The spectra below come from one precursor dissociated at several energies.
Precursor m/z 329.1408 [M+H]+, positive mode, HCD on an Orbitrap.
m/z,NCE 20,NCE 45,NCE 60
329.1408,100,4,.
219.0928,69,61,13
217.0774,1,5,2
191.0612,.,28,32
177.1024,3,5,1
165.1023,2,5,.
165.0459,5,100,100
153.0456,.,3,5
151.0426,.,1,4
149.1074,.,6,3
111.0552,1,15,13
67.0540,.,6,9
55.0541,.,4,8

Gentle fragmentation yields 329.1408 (C17H18FN4O2+) as the main ion, while stronger fragmentation makes 165.0459 (C8H6FN2O+) the main ion.
fragments	219.0928 C12H12FN2O+; 191.0612 C10H8FN2O+; 165.0459 C8H6FN2O+; 111.0552 C5H7N2O+
formula	C17H17FN4O2
smiles	Cc1ccc(OCC2CCN(c3nc4ccc(F)cc4o3)C2)nn1
name	6-fluoro-2-(3-{[(6-methylpyridazin-3-yl)oxy]methyl}pyrrolidin-1-yl)-1,3-benzoxazole
